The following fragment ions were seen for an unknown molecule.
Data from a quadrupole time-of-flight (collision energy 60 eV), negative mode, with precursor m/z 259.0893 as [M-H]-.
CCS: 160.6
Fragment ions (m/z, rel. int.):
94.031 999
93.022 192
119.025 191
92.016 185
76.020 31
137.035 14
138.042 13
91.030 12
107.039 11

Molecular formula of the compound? C14H13FN2O2. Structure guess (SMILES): O=C(NCCc1ccc(F)cc1)c1cccnc1O.
